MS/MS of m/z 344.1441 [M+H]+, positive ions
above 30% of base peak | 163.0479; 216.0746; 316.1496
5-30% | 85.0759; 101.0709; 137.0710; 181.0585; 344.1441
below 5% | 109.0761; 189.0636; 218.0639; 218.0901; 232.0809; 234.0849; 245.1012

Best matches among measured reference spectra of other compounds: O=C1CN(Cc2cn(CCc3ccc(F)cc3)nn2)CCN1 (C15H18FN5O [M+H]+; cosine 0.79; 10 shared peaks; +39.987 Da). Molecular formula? C13H16F3N7O. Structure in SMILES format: Cn1nc(Cn2cc(CN3CCNC(=O)C3)nn2)cc1C(F)(F)F. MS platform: Orbitrap ID-X. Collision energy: NCE 20%.
